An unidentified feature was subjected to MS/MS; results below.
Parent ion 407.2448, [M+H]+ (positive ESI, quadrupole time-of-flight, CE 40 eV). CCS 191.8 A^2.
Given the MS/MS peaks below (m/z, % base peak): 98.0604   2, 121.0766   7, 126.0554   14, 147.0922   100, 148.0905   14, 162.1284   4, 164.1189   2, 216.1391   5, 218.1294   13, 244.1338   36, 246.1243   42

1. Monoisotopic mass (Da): 406.2369
2. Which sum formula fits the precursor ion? C24H31N4O2+
3. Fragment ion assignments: 246.1243 C13H16N3O2+, 244.1338 C15H18NO2+, 218.1294 C12H16N3O+, 216.1391 C14H18NO+, 162.1284 C11H16N+, 147.0922 C9H11N2+, 126.0554 C6H8NO2+, 121.0766 C7H9N2+
4. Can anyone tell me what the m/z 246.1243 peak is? C13H16N3O2+
5. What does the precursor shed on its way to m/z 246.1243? C11H15N
6. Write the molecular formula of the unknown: C24H30N4O2
7. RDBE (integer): 12
8. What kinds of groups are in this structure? amide; aniline nitrogen; benzene ring; pyridine; piperazine
9. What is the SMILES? Cc1cc(C)c2c(c1)N(C(=O)CCC(=O)N1CCN(c3ccccn3)CC1)CCC2
